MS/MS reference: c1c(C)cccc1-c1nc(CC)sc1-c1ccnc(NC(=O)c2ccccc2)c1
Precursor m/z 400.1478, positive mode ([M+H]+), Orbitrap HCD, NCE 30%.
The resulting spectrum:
105.0332:78 279.0953:57 297.1066:32 382.1376:44 400.1496:100
